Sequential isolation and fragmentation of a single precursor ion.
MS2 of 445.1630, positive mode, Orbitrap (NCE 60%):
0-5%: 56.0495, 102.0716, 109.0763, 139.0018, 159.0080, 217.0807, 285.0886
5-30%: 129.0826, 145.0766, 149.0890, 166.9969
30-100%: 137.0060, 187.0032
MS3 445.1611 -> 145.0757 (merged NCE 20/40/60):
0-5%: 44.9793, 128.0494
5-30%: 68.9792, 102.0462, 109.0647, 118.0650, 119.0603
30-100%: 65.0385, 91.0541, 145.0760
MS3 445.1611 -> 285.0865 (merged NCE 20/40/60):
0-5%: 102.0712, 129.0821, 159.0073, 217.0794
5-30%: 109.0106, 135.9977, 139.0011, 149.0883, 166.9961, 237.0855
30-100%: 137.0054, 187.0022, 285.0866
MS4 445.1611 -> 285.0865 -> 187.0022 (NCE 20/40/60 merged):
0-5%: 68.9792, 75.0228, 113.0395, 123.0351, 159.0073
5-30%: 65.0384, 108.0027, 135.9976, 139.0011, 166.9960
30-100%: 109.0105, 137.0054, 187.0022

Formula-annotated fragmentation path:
C21H23F2N6OS+ -(C8H8N4)-> C13H15F2N2OS+ -(C5H10N2)-> C8H5F2OS+
Question: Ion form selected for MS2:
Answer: [M+H]+
Question: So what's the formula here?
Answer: C21H22F2N6OS
Question: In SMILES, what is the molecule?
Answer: Cc1ccc(-n2nnnc2CN2CCN(C(=O)c3ccccc3SC(F)F)CC2)cc1
